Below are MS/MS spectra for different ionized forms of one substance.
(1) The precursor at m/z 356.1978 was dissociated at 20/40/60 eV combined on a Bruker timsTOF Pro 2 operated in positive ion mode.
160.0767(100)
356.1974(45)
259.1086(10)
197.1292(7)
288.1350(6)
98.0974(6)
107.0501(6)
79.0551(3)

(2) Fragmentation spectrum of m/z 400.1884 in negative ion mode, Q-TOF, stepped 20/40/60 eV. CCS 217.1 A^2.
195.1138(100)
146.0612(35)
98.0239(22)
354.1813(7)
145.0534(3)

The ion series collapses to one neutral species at 355.1905 from 356.1978 as [M+H]+, 355.1902 from 400.1884 as [M+HCOO]-.
FORMULA	C20H25N3O3
FRAGMENTS	from the [M+HCOO]- precursor, 354.1813 C20H24N3O3-, 195.1138 C10H15N2O2-, 146.0612 C9H8NO-, 98.0239 C4H4NO2-
SMILES	Cc1cccc2oc(CCNC(=O)C3CC(=O)N(C4CCCC4)C3)nc12
